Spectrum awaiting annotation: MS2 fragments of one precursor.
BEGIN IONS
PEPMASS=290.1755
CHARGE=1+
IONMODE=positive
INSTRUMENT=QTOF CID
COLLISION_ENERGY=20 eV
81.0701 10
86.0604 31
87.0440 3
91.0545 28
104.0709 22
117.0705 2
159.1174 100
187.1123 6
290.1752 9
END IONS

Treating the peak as [M+H]+ leaves a neutral of 290.1755 - 1.0073 = 289.1682 Da.
Neutral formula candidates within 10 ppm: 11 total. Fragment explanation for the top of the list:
C10H23N7OS -0.9 ppm, 34%
C17H23NO3 +1.5 ppm, 100%
C11H24N5O2P +5.1 ppm, 99%
C10H20FN7O2 +6.8 ppm, 99%
C15H20FN5 -7.1 ppm, 69%
Given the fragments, C17H23NO3 is the most plausible formula (+1.5 ppm; RDBE 7).
Working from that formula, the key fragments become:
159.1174 C12H15+, loss of C5H9NO3
104.0709 C4H10NO2+, loss of C13H14O
91.0545 C7H7+, loss of C10H17NO3; benzyl/tropylium
86.0604 C4H8NO+, loss of C13H16O2
81.0701 C6H9+, loss of C11H15NO3
Fragmentation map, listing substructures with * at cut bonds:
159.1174 *C1CCC(c2ccccc2)CC1
104.0709 *NCCCC(=O)O
91.0545 *C(*)c1ccccc1
81.0701 *C1CCC(*)CC1
This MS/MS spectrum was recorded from O=C(O)CCCNC(=O)C1CCC(c2ccccc2)CC1, which has the formula C17H23NO3.
